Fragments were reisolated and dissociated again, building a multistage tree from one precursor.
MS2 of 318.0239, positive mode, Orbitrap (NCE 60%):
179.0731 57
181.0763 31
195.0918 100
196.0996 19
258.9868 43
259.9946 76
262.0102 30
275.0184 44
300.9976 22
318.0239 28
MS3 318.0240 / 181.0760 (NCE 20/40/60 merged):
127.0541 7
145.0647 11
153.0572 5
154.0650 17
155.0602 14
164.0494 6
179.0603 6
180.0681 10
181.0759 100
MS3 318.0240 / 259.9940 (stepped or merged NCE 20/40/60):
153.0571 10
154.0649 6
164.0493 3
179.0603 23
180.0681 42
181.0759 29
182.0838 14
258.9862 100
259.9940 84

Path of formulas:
C14H13BrN3O+, minus C2H4BrNO gives C12H9N2+
C14H13BrN3O+, minus C2H4NO gives C12H9BrN2+
Question: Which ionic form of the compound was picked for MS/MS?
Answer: [M+H]+
Question: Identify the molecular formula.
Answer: C14H12BrN3O
Question: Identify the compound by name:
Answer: 6-(2-amino-5-bromopyridin-3-yl)-3,4-dihydroisoquinolin-1(2H)-one
Question: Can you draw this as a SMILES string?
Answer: Nc1ncc(Br)cc1-c1ccc2c(c1)CCNC2=O
